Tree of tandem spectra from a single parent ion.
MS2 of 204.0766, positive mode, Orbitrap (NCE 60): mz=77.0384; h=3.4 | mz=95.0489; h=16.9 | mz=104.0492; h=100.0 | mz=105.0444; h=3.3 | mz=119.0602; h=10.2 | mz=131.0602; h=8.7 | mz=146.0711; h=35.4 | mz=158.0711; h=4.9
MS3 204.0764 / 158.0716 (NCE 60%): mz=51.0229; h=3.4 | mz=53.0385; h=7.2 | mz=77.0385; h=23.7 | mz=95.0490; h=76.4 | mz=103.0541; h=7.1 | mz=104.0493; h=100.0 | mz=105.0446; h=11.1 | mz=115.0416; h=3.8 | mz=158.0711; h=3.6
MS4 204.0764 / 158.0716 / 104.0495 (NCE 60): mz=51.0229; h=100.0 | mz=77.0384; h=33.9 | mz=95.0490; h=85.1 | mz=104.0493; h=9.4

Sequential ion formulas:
C10H10N3O2+, minus CH2O2 gives C9H8N3+, minus C2H2N2 gives C7H6N+
ADDUCT	[M+H]+
FORMULA	C10H9N3O2
SMILES	n1c(-c2ccccc2)ncn1CC(=O)O
NAME	2-(3-phenyl-1H-1,2,4-triazol-1-yl)acetic acid
